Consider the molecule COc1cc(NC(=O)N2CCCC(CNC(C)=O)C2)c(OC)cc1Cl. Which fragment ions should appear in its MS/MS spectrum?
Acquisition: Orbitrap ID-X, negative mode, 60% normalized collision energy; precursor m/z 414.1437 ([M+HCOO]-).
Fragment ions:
abundant, > 30 %:
155.118 [C8H15N2O-]
less abundant, 5–30 %:
58.029 [C2H4NO-], 153.103 [C8H13N2O-], 182.972, 44.998, 41.998 [CNO-]
low abundance, ≤ 5 %:
197.996 [C8H5ClNO3-], 139.087 [C7H11N2O-], 82.066 [C5H8N-], 155.985, 70.029 [C3H4NO-]
